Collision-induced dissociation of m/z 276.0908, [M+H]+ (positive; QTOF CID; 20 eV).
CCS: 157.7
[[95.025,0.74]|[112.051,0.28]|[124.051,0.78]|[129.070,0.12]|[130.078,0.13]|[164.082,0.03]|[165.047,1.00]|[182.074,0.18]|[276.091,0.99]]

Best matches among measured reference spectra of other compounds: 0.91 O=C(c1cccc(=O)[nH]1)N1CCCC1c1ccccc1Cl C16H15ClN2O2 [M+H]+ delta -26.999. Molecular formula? C14H14ClN3O. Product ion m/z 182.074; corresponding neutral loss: C4H2N2O. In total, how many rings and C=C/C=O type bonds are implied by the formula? 9. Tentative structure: c1ccc(C2CCCN2C(=O)c2cc[nH]n2)c(Cl)c1.
